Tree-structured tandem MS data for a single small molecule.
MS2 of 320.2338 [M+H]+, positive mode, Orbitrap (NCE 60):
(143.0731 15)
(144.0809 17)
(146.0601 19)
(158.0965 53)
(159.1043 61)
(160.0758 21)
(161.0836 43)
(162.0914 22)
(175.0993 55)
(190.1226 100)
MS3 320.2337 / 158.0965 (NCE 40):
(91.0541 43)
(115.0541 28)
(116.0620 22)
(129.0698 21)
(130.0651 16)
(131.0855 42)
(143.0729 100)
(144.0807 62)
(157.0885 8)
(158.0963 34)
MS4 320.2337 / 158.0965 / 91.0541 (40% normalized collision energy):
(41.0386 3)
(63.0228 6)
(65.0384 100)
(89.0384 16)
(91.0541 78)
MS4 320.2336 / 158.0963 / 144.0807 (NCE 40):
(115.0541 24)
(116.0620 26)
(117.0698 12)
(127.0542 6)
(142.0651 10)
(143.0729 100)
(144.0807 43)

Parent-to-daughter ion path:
C18H30N3O2+, minus C7H18N2O2 gives C11H12N+, minus C4H5N gives C7H7+
C18H30N3O2+, minus C7H18N2O2 gives C11H12N+, minus CH2 gives C10H10N+
- What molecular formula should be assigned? C18H29N3O2
- What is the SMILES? C1CN(C2CCCc3c(ccc(N)c3OC)C2)CCN1CCO
